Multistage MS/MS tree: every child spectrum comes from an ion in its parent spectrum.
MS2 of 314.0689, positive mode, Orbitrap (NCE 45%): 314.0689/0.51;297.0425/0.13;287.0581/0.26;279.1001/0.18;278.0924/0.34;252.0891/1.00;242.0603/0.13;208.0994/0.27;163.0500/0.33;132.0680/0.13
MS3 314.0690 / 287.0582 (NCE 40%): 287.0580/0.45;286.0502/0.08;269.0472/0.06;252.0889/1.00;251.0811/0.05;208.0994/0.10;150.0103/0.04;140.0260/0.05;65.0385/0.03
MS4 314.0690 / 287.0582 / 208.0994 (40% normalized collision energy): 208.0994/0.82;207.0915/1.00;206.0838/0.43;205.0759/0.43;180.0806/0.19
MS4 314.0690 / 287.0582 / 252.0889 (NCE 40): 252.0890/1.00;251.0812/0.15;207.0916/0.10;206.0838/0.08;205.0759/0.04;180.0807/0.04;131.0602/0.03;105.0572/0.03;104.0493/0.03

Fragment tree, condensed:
C16H13ClN3O2+, minus CHN gives C15H12ClN2O2+, minus Cl gives C15H12N2O2+
Precursor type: [M+H]+
Suggest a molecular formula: C16H12ClN3O2
Top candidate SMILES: Nc1c(-c2ccc(Cl)cc2)cnn1-c1ccc(C(=O)O)cc1
